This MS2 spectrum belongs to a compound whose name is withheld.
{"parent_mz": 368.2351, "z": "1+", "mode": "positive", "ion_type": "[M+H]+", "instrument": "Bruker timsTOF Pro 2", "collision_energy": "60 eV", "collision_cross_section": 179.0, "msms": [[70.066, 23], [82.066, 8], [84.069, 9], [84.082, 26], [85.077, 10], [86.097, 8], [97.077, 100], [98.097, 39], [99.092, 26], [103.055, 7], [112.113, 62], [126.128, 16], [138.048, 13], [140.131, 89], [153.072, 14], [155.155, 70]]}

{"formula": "C19H30FN3O3", "groups": "alcohol; methoxy; tertiary amine; urea; benzene ring; piperazine; aryl fluoride", "smiles": "COc1ccc(CCNC(=O)N2CCN(CC(C)(C)O)CC2C)cc1F"}
